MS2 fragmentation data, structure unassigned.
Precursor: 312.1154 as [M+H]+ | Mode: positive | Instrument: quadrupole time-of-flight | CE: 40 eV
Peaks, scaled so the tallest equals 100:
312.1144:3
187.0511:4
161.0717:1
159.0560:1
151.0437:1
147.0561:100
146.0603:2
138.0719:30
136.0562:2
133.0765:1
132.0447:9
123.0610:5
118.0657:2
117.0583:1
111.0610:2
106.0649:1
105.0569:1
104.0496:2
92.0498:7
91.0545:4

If [M+H]+ is correct, the neutral compound is 312.1154 - 1.0073 = 311.1081 Da.
Elemental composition C17H14FN3O2 (+3.6 ppm, RDBE 12), picked from 41 formulas within 10 ppm.
Observed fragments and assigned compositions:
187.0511 C10H7N2O2+, loss of C7H8FN
138.0719 C8H9FN+, loss of C9H6N2O2
132.0447 C8H6NO+, loss of C9H9FN2O
92.0498 C6H6N+, loss of C11H9FN2O2
91.0545 C7H7+, loss of C10H8FN3O2
Pretty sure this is N-(2-fluoro-3-methylphenyl)-2-(4-oxo-1,4-dihydrocinnolin-1-yl)acetamide, C17H14FN3O2, SMILES c1cccc2c1c(=O)cnn2CC(=O)Nc1cccc(C)c1F.
